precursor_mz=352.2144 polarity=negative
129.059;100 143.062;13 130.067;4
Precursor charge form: [M-H]-. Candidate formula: C20H27N5O. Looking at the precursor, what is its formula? C20H26N5O-. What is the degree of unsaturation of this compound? 10. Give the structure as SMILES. CCN1CCOC(CNCc2cccc3[nH]ccc23)C1c1cnn(C)c1. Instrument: Bruker timsTOF Pro 2. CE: 60 eV. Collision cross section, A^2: 195.6.
